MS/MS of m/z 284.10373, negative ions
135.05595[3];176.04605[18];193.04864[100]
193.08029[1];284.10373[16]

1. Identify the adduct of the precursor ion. [M-H]-
2. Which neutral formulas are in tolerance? C13H17F2N3S (-0.4 ppm), C15H15N3O3 (-1.2 ppm), C10H16ClN7O (+1.8 ppm), C8H15N9OS (-3.6 ppm), C8H12FN9O2 (+4.2 ppm); 15 CHNOPSFCl formulas within 5 ppm
3. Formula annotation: C15H15N3O3
4. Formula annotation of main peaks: 193.04864 C8H7N3O3-; 176.04605 C8H6N3O2-; 135.05595 C7H7N2O-
5. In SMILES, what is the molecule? O=C(NOCc1ccccc1)c1cnc(C2CC2)[nH]c1=O
6. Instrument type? Orbitrap ID-X
7. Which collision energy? 20% (normalized)
